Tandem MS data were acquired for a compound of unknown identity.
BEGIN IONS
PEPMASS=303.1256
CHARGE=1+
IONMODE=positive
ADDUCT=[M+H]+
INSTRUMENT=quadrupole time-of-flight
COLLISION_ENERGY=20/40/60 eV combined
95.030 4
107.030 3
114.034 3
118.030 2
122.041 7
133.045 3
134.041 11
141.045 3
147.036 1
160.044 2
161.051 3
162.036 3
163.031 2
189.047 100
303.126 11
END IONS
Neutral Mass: 302.1179
Precursor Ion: C15H16FN4O2+
Fragments: 189.047 C10H6FN2O+, 161.051 C9H6FN2+, 95.030 C6H4F+
Formula: C15H15FN4O2
Rdbe: 10
Groups: amide; benzene ring; pyrazole; aryl fluoride
Smiles: C1(C)(C(N)=O)CN(C(=O)c2cnn(-c3ccccc3F)c2)C1
Name: 1-[1-(2-fluorophenyl)-1H-pyrazole-4-carbonyl]-3-methylazetidine-3-carboxamide
